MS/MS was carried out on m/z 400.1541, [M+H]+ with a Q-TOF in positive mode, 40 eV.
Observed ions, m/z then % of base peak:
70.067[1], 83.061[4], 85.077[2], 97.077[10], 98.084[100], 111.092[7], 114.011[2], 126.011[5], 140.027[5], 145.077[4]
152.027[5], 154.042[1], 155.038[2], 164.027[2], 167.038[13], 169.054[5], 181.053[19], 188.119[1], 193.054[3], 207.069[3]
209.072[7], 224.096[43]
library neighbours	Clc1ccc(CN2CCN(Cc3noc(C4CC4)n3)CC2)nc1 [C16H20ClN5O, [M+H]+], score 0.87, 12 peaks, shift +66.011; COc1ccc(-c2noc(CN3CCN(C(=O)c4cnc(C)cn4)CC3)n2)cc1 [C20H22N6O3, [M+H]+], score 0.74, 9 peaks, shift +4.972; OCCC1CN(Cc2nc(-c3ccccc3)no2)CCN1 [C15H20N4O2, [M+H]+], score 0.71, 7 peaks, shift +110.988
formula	C20H22ClN5O2
fragments	224.096 C11H15ClN3+; 181.053 C9H10ClN2+; 167.038 C8H8ClN2+; 98.084 C5H10N2+; 97.077 C5H9N2+
smiles	COc1ccc(-c2noc(CN3CCN(Cc4ncccc4Cl)CC3)n2)cc1
